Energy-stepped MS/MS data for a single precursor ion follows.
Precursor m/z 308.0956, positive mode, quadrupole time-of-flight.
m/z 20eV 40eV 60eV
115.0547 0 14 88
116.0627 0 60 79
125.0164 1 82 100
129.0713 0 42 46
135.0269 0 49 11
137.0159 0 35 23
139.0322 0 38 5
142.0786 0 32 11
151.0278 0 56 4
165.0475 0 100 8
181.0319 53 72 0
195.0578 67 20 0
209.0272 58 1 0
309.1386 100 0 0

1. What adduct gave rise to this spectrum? [M+H-NH3]+
2. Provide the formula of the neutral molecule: C15H20N2O4S
3. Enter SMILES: CC(C)N(CC(N)=O)C(=O)C1CCS(=O)(=O)c2ccccc21
4. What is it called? 2-[1-(1,1-dioxo-3,4-dihydro-2H-1lambda6-benzothiopyran-4-yl)-N-(propan-2-yl)formamido]acetamide
